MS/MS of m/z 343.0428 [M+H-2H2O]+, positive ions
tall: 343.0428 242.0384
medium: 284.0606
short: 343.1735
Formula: C17H19BrN2O3
Rdbe: 9
Instrument: Orbitrap ID-X
Collision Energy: NCE 20%
